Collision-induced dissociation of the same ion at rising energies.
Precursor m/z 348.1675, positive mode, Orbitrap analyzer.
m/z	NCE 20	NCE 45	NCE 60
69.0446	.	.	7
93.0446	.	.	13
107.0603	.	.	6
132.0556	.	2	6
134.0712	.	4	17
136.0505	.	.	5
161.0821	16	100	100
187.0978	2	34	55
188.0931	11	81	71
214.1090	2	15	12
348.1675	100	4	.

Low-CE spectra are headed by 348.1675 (C17H18N9+); high-CE spectra are headed by 161.0821 (C8H9N4+).
Q: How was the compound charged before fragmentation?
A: [M+H]+
Q: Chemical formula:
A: C17H17N9
Q: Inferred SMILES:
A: c1cnn(-c2cc(N3CCN(c4nccn5nccc45)CC3)ncn2)c1
